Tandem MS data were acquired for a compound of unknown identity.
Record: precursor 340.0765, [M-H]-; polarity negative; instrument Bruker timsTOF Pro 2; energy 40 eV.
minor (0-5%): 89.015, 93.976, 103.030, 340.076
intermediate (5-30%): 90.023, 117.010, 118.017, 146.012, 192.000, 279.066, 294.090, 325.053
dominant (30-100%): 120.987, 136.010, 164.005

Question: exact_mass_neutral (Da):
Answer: 341.0834
Question: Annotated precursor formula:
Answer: C17H14N3O3S-
Question: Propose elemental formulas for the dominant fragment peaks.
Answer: 279.066 C15H9N3O3-; 164.005 C7H4N2OS-; 136.010 C6H4N2S-; 120.987 C5HN2S-; 118.017 C6H2N2O-
Question: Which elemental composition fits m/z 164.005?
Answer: C7H4N2OS-
Question: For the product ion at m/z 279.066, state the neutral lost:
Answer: C2H5S
Question: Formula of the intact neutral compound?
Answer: C17H15N3O3S
Question: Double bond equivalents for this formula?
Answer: 12
Question: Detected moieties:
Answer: amide; methoxy; nitrile; thioether; benzene ring; pyridine
Question: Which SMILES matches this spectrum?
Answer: O=c1[nH]c(SC)c(C#N)cc1C(=O)N1CCc2cc(OC)ccc21
